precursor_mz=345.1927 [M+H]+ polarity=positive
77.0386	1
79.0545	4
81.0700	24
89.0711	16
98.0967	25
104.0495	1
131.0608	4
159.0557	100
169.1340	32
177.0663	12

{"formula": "C18H24N4O3", "precursor_ion": "C18H25N4O3+", "fragments": "177.0663 C9H9N2O2+; 169.1340 C9H17N2O+; 159.0557 C9H7N2O+; 131.0608 C8H7N2+; 98.0967 C6H12N+; 89.0711 C3H9N2O+; 81.0700 C6H9+; 79.0545 C6H7+", "smiles": "CCNC(=O)NC1CCC(OC(=O)c2cn3ccc(C)cc3n2)CC1", "instrument": "Bruker timsTOF Pro 2", "collision_energy": "40 eV", "ccs": "181.8"}
